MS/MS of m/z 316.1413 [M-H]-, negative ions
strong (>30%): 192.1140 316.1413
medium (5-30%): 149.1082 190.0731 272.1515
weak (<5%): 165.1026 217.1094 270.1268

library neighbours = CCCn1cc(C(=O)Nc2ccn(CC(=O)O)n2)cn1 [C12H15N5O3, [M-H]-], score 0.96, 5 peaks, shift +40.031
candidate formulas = C15H19N5O3 (-0.7 ppm), C9H20N9O2P (+2.6 ppm), C10H19F4N5O2 (+3.4 ppm), C9H25Cl2N7O (-3.7 ppm), C9H21F2N5O5 (-7.9 ppm); 30 CHNOPSFCl formulas within 10 ppm
formula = C15H19N5O3
smiles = O=C(O)Cn1ccc(NC(=O)c2cnn(C3CCCCC3)c2)n1
instrument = Bruker timsTOF Pro 2
collision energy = 20/40/60 eV combined
ccs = 172.3
